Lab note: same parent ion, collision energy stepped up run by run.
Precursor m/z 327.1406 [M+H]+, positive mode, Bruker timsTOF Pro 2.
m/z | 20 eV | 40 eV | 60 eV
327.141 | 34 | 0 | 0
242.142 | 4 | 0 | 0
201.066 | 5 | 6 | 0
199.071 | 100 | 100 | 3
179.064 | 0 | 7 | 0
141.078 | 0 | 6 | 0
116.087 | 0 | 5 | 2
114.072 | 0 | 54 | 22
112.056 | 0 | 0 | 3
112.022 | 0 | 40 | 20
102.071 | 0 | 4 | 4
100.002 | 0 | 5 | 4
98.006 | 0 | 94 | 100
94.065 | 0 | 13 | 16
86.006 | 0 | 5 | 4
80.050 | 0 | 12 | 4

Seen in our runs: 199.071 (C9H12FN2S+) tops the low-energy scan, 98.006 (C4H4NS+) tops the high-energy scan.
Fragments: 199.071 C9H12FN2S+, 114.072 C6H9FN+, 112.022 C5H6NS+, 98.006 C4H4NS+, 94.065 C6H8N+, 80.050 C5H6N+
Formula: C13H19FN6OS
Smiles: C1(CN(C)Cc2nc(=O)[nH][nH]2)CC(F)CN1Cc1nccs1
